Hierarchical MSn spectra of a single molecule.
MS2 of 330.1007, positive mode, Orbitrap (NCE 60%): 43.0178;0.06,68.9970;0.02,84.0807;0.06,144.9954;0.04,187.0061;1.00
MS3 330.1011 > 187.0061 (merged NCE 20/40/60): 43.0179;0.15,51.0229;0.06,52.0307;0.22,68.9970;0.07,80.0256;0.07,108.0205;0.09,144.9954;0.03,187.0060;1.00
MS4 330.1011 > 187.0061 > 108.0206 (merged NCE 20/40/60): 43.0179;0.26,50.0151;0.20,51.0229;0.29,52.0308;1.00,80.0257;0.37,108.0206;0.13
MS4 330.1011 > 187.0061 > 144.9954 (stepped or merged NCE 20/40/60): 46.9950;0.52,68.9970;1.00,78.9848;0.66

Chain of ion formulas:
C14H20NO6S+ -(C7H13NO2)-> C7H7O4S+ -(CH3O2S)-> C6H4O2+
C14H20NO6S+ -(C7H13NO2)-> C7H7O4S+ -(C2H2O)-> C5H5O3S+
Adduct	[M+H]+
Formula	C14H19NO6S
Smiles	c1c(C(=O)N2CCCCC2CC(=O)O)oc(C)c1S(C)(=O)=O
